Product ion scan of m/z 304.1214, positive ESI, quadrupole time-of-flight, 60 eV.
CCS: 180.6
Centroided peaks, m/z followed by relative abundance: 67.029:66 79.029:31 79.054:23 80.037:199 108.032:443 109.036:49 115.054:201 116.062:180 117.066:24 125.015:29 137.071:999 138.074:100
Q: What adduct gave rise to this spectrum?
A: [M+H]+
Q: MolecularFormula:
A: C16H18ClN3O
Q: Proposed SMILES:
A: CCCc1cc(C(=O)NC2CC2c2ccc(Cl)cc2)[nH]n1
